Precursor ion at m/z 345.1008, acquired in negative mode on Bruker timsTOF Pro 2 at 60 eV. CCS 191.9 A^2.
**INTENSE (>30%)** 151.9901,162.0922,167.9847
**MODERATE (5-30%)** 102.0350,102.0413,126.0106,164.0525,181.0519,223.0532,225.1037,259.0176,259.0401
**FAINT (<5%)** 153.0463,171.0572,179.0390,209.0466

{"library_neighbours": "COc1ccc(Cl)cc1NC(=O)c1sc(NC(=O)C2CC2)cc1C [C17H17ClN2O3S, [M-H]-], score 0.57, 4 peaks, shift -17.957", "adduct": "[M-H]-", "neutral_mass": "346.1084", "candidate_formulas": "C13H24F2O4S2 (-1.0 ppm), C18H19ClN2O3 (-1.0 ppm), C11H21F2N2O6P (-7.1 ppm), C18H18O7 (+8.2 ppm), C13H25Cl2FN2OS (+9.3 ppm); 87 CHNOPSFCl formulas within 10 ppm", "formula": "C18H19ClN2O3", "precursor_ion": "C18H18ClN2O3-", "fragments": "259.0176 C14H8ClO3-; 225.1037 C14H13N2O-; 167.9847 C7H3ClNO2-; 162.0922 C10H12NO-; 151.9901 C7H3ClNO-; 126.0106 C6H5ClN-; 102.0350 C7H4N-", "rdbe": "10", "groups": "amide, methoxy, benzene ring, aryl chloride", "smiles": "C(C)(C)NC(=O)c1ccc(C(=O)Nc2cc(OC)ccc2Cl)cc1"}
